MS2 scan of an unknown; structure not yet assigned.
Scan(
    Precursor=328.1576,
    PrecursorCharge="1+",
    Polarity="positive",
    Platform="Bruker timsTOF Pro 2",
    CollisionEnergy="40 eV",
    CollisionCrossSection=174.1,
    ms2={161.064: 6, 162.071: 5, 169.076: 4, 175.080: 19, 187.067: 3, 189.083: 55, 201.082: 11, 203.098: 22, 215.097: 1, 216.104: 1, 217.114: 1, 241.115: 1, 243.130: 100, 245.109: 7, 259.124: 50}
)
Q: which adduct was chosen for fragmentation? [M+H]+
Mass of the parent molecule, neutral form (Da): 327.1495
Main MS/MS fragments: 259.124 C15H16FN2O+, 243.130 C15H16FN2+, 189.083 C11H10FN2+
Annotation, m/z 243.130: C15H16FN2+
Mass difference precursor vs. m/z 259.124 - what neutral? C2H3N3
What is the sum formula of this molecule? C17H18FN5O
Sum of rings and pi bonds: 11
Functional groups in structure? alcohol; benzene ring; pyridine; pyrrolidine; aryl fluoride
Candidate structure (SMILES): n1(CC2(O)CCN(c3cc(C)nc4c(F)cccc34)C2)ccnn1
